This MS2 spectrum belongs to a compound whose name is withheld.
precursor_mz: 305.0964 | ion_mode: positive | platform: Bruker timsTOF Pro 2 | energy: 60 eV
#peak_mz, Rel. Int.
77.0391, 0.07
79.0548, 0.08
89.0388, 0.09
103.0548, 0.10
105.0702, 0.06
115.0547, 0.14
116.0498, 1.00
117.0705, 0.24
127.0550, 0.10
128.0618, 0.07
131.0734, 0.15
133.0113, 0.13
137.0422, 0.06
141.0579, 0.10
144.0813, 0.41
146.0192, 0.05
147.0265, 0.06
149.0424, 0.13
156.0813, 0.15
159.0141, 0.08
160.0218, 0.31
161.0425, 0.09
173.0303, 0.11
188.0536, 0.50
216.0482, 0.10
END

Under [M+H]+, neutral M equals 305.0964 - 1.0073 = 304.0891 Da.
Of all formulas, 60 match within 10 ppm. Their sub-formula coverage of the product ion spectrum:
C15H16N2O3S +3.2 ppm, 100%
C13H13FN6S -5.0 ppm, 100%
C7H12F4N6O3 -5.2 ppm, 94%
The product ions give C15H16N2O3S and C13H13FN6S the same support; formula: C15H16N2O3S (+3.2 ppm, RDBE 9).
Candidate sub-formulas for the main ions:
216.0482 C12H10NOS+, loss of C3H7NO2
188.0536 C11H10NS+, loss of C4H7NO3
173.0303 C10H7NS+, loss of C5H10NO3
160.0218 C9H6NS+, loss of C6H11NO3
103.0548 C8H7+, loss of C7H10N2O3S
Thus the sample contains methyl 2-{[2-(4-ethylphenyl)-1,3-thiazol-4-yl]formamido}acetate (C15H16N2O3S), drawn as c1cc(CC)ccc1-c1nc(C(=O)NCC(=O)OC)cs1.
